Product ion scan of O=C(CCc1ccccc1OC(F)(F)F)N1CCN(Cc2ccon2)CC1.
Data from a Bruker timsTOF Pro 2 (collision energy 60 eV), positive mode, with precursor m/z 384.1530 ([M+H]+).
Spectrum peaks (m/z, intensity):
mz 77.040 i 18 / mz 84.069 i 8 annotation C4H8N2+ / mz 99.093 i 100 annotation C5H11N2+ / mz 103.055 i 80 / mz 109.046 i 51 / mz 123.061 i 13 / mz 175.037 i 12 annotation C8H6F3O+ / mz 189.053 i 18 annotation C9H8F3O+
